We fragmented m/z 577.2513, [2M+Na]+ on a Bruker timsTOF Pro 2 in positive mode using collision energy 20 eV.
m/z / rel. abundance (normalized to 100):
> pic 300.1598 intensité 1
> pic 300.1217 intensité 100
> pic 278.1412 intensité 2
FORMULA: C15H19NO4
